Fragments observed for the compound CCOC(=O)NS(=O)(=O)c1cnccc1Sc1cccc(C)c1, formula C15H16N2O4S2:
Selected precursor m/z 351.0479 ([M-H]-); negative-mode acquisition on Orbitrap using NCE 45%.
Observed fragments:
'41.9980','10'(CNO-) '108.9986','6'(C5H3NS-) '123.0267','100'(C7H7S-) '124.9933','7'(C5H3NOS-) '172.9601','8'(C5H3NO2S2-) '198.0373','6'(C12H8NS-) '198.9809','6'(C6H3N2O4S-) '216.0479','8' '279.0258','4'(C12H11N2O2S2-) '305.0051','7'(C13H9N2O3S2-)
